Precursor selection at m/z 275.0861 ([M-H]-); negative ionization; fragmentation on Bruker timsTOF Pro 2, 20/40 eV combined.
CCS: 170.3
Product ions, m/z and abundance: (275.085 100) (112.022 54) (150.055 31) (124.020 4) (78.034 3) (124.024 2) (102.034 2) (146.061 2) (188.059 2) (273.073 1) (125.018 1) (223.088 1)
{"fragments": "150.055 C8H8NO2-; 112.022 C5H6NS-", "formula": "C14H16N2O2S", "rdbe": "8", "groups": "amide, alcohol, benzene ring, thiazole", "smiles": "CCc1cnc(CNC(=O)c2cccc(CO)c2)s1", "name": "N-[(5-ethyl-1,3-thiazol-2-yl)methyl]-3-(hydroxymethyl)benzamide"}
